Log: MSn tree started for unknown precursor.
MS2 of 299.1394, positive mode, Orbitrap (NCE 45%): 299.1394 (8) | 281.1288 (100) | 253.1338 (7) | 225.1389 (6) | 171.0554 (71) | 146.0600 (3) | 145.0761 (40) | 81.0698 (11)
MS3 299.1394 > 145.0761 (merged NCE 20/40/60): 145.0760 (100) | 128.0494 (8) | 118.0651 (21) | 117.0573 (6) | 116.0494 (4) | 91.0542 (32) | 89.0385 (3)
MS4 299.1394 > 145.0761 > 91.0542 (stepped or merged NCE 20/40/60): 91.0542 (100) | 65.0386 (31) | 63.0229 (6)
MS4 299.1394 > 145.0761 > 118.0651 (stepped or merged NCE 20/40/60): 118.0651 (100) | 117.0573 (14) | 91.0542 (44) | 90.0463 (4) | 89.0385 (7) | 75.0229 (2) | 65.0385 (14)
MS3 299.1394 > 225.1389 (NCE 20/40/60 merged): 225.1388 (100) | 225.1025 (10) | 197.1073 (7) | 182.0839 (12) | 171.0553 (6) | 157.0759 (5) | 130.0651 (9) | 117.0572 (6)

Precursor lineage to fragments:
C17H19N2O3+ -(C8H10O3)-> C9H9N2+ -(C2H2N2)-> C7H7+
C17H19N2O3+ -(C8H10O3)-> C9H9N2+ -(CHN)-> C8H8N+
C17H19N2O3+ -(C2H2O3)-> C15H17N2+
{"adduct": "[M+H]+", "formula": "C17H18N2O3", "smiles": "O=C(O)C1CCCCC1C(=O)Nc1cnc2ccccc2c1"}
